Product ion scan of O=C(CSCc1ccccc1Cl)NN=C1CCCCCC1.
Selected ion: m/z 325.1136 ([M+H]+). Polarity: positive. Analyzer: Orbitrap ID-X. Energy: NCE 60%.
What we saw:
# Abundant
125.0148 [C7H6Cl+]
# Less abundant
69.0695 [C5H9+], 93.0695 [C7H9+], 110.0961 [C7H12N+]
# Low abundance
55.0540 [C4H7+], 67.0539 [C5H7+], 82.0648 [C5H8N+], 83.0852 [C6H11+], 91.0539 [C7H7+], 127.1226 [C7H15N2+]
